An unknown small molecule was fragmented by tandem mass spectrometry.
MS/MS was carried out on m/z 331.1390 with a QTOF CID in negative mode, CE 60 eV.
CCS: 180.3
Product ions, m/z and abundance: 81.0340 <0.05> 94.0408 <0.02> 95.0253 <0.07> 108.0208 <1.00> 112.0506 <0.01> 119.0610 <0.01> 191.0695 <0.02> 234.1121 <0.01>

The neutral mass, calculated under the [M-H]- assumption, is 331.1390 + 1.0073 = 332.1463 Da.
Accurate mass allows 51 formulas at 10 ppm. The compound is C14H19F3N4O2 (+0.8 ppm, 6 rings plus double bonds).
Fragment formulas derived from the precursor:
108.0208 C4H2N3O-, loss of C10H16F3NO
95.0253 C4H3N2O-, loss of C10H15F3N2O
81.0340 C5H5O-, loss of C9H13F3N4O
Here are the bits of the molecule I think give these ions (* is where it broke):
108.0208 *C(=O)Nc1cnn(*)c1
Annotation: NC(=O)Cn1cc(NC(=O)CC2CCC(C(F)(F)F)CC2)cn1, C14H19F3N4O2
